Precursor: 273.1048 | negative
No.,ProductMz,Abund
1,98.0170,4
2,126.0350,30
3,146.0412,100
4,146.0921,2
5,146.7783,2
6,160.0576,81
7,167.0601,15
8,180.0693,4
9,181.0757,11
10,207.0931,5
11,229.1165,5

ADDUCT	[M-H]-
CANDIDATE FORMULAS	C15H15FN2O2 (+1.2 ppm), C8H15FN8S (-1.3 ppm), C17H19ClO (-1.3 ppm), C10H15F5N2O (+5.9 ppm), C15H18N2OS (-7.0 ppm); 26 CHNOPSFCl formulas within 10 ppm
FORMULA	C15H15FN2O2
PRECURSOR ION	C15H14FN2O2-
FRAGMENTS	160.0576 C10H7FN-, 146.0412 C9H5FN-, 126.0350 C9H4N-
GROUPS	carboxylic acid, tertiary amine, benzene ring, pyridine, pyrrolidine, aryl fluoride
SMILES	c1(F)cc(CN2CCC(C(=O)O)C2)c2ncccc2c1
INSTRUMENT	Bruker timsTOF Pro 2
COLLISION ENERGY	40 eV
CCS	173.1
